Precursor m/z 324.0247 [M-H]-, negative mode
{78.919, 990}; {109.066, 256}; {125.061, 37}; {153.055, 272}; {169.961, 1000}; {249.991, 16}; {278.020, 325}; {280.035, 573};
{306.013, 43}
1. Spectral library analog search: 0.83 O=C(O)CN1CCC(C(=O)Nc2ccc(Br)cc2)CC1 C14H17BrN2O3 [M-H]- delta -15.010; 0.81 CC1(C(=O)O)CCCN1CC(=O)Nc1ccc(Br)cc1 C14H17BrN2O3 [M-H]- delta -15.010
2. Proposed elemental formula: C14H16BrNO3
3. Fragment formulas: 280.035 C13H15BrNO-; 278.020 C13H13BrNO-; 169.961 C6H5BrN-; 153.055 C8H9O3-; 78.919 Br-
4. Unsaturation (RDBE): 7
5. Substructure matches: carboxylic acid, amide, benzene ring, aryl bromide
6. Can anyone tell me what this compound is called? 2-[(4-bromophenyl)carbamoyl]cyclohexane-1-carboxylic acid
7. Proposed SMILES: O=C(O)C1CCCCC1C(=O)Nc1ccc(Br)cc1
8. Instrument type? Bruker timsTOF Pro 2
9. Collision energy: 40 eV
10. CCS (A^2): 243.2
